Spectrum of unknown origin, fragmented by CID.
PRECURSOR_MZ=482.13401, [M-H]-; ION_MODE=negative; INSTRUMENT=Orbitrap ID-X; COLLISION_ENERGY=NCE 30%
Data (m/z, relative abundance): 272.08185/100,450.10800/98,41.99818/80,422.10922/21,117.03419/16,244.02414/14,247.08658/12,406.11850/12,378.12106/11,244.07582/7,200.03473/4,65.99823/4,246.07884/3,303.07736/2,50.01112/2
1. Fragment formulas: 450.10800 C26H16N3O5-, 272.08185 C17H10N3O-, 41.99818 CNO-
2. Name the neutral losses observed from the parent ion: CH4O (methanol) to 450.10800
3. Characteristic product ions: 41.99818 = cyanate
4. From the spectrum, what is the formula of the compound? C27H21N3O6
5. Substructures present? ester; amide; methoxy; benzene ring
6. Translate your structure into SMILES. COC(=O)c1ccc(C(=O)OC)c(NC(=O)c2c(-c3ccccc3)c(-c3ccccc3)n[nH]c2=O)c1
